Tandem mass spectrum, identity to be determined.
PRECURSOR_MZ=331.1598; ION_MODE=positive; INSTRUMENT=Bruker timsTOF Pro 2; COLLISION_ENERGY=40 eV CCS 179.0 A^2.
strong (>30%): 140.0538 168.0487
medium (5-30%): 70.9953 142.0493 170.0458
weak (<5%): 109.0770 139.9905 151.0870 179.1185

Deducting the [M+H]+ adduct from the precursor gives 331.1598 - 1.0073 = 330.1525 Da.
10 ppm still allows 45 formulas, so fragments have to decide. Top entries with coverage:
C14H23FN4O2S -0.2 ppm, 97%
C17H22N4OS +3.3 ppm, 98%
C11H24F2N4O3S -3.6 ppm, 96%
The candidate C17H22N4OS wins on explained fragment intensity; error +3.3 ppm, RDBE 9.
Consistent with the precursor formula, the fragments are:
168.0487 C8H10NOS+, loss of C9H13N3
140.0538 C7H10NS+, loss of C10H13N3O
109.0770 C6H9N2+, loss of C11H14N2OS
Candidate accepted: CCCc1nc(C)c(C(=O)N2CCN(c3ccccn3)CC2)s1, C17H22N4OS.
